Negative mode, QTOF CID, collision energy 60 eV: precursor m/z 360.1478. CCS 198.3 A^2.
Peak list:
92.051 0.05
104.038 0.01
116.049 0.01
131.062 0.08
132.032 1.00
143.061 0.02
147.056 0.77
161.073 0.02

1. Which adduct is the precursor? [M-H]-
2. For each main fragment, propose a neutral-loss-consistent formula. 147.056 C8H7N2O-, 131.062 C8H7N2-
3. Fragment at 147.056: C8H7N2O-
4. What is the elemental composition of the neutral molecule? C20H19N5O2
5. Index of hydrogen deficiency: 14
6. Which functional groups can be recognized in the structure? amide; benzene ring; imidazole
7. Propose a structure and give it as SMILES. Cn1c(=O)n(CC(=O)NCc2ccccc2-n2ccnc2)c2ccccc21
